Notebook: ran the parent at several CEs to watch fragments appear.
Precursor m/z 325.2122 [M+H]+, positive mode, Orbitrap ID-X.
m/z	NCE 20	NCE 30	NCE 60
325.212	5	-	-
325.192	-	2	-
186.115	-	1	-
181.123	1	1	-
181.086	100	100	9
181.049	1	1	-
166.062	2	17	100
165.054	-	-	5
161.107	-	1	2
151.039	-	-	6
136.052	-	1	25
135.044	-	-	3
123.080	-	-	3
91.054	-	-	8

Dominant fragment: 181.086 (C10H13O3+) at low energy, 166.062 (C9H10O3+) at high energy.
FRAGMENTS	181.086 C10H13O3+, 166.062 C9H10O3+, 136.052 C8H8O2+
FORMULA	C17H28N2O4
SMILES	COc1ccc(CNCCCN2CCOCC2)c(OC)c1OC
